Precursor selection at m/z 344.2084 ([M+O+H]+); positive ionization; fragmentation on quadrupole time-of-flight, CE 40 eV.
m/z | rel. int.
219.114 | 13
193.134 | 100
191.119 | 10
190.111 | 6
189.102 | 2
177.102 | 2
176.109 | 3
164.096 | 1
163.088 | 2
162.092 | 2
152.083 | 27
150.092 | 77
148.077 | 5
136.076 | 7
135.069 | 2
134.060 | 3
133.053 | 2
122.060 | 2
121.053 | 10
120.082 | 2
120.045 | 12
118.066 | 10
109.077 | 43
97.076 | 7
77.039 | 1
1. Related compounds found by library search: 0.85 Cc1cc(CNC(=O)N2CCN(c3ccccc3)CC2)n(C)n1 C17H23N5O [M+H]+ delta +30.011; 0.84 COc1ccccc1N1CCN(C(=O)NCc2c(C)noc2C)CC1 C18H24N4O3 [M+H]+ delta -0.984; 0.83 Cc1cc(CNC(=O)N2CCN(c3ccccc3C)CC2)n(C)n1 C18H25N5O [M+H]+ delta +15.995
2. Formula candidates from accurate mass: C18H25N5O (+0.9 ppm), C14H30FNO6 (+1.5 ppm), C11H30N5O4P (+8.2 ppm), C18H30FNOS (+9.2 ppm); 19 CHNOPSFCl formulas within 10 ppm
3. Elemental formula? C18H25N5O
4. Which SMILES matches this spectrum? c12nnc(C)n1CCCC2NC(=O)c1ccc(C(C)C)nc1CC
